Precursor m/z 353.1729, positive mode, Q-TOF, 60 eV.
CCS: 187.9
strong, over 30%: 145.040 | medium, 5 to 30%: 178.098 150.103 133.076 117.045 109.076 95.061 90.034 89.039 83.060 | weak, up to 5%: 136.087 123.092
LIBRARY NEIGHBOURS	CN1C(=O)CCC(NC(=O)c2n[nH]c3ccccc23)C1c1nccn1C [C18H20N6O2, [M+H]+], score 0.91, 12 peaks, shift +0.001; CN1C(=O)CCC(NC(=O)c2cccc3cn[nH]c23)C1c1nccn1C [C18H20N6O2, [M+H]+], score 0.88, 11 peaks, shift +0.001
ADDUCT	[M+H]+
NEUTRAL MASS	352.1648
FORMULA	C18H20N6O2
SMILES	CN1C(=O)CCC(NC(=O)c2n[nH]c3ccccc23)C1c1cncn1C
